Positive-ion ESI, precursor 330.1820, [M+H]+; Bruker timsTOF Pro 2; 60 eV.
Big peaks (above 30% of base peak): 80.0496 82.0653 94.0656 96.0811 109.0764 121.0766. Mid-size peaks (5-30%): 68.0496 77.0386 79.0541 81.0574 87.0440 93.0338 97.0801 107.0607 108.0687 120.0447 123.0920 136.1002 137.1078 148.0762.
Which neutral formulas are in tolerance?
C18H23N3O3 (+2.4 ppm), C18H23F4N (-5.9 ppm), C16H22F3N3O (+9.8 ppm); 36 CHNOPSFCl formulas within 10 ppm
Determine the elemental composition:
C18H23N3O3
Precursor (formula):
C18H24N3O3+
Assigned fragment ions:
121.0766 C7H9N2+; 109.0764 C6H9N2+; 94.0656 C6H8N+
Key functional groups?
ester, methoxy, aniline nitrogen, benzene ring, pyrazole
Deduced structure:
COC(=O)CCn1nc(C)c(CN2CCOc3ccccc32)c1C
